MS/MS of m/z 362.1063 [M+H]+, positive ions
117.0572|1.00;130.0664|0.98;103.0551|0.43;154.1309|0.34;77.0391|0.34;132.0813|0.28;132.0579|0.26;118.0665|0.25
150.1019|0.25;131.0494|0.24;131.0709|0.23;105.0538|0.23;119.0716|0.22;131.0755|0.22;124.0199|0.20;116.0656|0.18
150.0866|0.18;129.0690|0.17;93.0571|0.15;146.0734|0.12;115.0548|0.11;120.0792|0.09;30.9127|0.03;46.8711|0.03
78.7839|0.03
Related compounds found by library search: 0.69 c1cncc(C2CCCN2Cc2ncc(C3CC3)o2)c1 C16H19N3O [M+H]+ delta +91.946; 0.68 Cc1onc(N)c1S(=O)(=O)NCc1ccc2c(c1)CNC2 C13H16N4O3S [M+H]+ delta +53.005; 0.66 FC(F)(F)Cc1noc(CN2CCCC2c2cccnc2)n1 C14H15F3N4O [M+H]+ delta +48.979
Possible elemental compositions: C17H17FN3O3P (-0.4 ppm), C18H19NO5S (+1.7 ppm), C9H24N5O4PS2 (-4.7 ppm); 97 CHNOPSFCl formulas within 10 ppm
From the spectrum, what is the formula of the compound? C18H19NO5S
Key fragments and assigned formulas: 117.0572 C8H7N+; 103.0551 C8H7+; 77.0391 C6H5+
Key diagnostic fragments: 77.0391 = phenyl
Putative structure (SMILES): Cc1cc(S(=O)(=O)N2CC(O)Cc3ccccc32)cc(C(=O)O)c1C
MS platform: Bruker timsTOF Pro 2
Which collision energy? 60 eV
Collision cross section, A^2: 190.8
